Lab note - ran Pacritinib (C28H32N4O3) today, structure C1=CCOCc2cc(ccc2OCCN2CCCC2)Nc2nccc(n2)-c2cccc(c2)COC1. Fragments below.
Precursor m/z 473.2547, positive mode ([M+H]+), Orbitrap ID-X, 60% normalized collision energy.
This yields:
|| m/z || rel_int [%] || Ion ||
|| 96.0803 || 100 || C6H10N+ ||
|| 97.0882 || 55 || C6H11N+ ||
|| 69.0569 || 43 || C4H7N+ ||
|| 82.0647 || 43 || C5H8N+ ||
|| 98.0960 || 34 || C6H12N+ ||
|| 68.0491 || 19 || C4H6N+ ||
|| 84.0804 || 15 || C5H10N+ ||
|| 56.0492 || 14 || C3H6N+ ||
